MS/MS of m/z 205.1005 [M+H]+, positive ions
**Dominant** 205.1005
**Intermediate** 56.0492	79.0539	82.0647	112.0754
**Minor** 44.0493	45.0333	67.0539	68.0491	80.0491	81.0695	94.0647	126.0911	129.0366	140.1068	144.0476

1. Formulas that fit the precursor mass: C8H16N2O2S (-0.1 ppm), C6H10F2N6 (-1.4 ppm), C16H12 (-3.3 ppm); 4 CHNOPSFCl formulas within 5 ppm
2. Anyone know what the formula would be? C8H16N2O2S
3. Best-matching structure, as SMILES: N=S1(=O)CCC2(CC1)CNCCO2
4. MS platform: Orbitrap ID-X, MSn scans merged into one pseudo-MS2
5. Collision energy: stepped or merged NCE 15/20/40/45/60
